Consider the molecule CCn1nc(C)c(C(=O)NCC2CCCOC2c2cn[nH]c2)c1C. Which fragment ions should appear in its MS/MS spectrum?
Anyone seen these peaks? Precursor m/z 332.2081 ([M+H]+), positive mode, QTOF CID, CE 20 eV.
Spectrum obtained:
HIGH [> 30 %]	151.0872 [C8H11N2O+], 180.1137 [C9H14N3O+]
MID [5–30 %]	121.0766 [C7H9N2+], 147.0918 [C9H11N2+], 153.1023 [C8H13N2O+], 165.1029 [C9H13N2O+], 168.1137 [C8H14N3O+], 192.1138 [C10H14N3O+], 257.0859
LOW [≤ 5 %]	81.0439 [C4H5N2+], 112.0760 [C6H10NO+], 332.2072 [C17H26N5O2+]
